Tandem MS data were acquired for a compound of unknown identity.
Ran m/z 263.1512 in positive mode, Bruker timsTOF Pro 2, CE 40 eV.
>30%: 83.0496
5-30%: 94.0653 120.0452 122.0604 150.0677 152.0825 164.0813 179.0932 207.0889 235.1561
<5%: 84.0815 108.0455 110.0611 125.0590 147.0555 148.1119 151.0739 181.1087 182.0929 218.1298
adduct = [M+H]+
formula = C13H18N4O2
smiles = CC1(C(=O)N2CCC(c3cc(O)nc(N)n3)C2)CC1
